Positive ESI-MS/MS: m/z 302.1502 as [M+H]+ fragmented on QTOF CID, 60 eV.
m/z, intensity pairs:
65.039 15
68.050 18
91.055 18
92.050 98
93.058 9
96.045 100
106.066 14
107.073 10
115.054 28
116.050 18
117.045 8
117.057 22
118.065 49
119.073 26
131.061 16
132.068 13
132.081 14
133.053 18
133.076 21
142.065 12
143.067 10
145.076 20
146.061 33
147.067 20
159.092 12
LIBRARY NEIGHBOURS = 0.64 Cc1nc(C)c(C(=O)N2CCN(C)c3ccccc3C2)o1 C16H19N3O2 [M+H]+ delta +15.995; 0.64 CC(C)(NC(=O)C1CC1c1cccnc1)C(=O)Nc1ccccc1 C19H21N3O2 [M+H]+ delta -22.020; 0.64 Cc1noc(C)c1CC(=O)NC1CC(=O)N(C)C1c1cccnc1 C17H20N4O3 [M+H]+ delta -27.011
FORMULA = C16H19N3O3
NAME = 4-cyano-N-[3-(morpholine-4-carbonyl)phenyl]butanamide
SMILES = N#CCCCC(=O)Nc1cccc(C(=O)N2CCOCC2)c1
